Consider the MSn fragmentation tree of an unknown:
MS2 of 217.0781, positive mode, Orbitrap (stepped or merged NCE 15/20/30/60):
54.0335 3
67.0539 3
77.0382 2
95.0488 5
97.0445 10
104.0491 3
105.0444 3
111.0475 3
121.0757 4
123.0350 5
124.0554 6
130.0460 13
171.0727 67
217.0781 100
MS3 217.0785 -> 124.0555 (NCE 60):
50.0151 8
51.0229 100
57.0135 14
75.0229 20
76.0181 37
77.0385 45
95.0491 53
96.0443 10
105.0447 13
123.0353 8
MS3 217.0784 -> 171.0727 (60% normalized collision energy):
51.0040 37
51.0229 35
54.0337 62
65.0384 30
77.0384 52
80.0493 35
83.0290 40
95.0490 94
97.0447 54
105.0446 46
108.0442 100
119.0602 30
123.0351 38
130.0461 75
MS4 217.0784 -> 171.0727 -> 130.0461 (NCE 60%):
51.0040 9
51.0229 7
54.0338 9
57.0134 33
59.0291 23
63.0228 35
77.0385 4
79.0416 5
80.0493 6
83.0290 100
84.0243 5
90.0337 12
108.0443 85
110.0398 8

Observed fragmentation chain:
C9H11F2N2O2+ -(C2H4FNO2)-> C7H7FN+
C9H11F2N2O2+ -(CH2O2)-> C8H9F2N2+ -(C2H3N)-> C6H6F2N+
adduct	[M+H]+
formula	C9H10F2N2O2
smiles	O=C(O)Cn1nc(C(F)F)c2c1CCC2
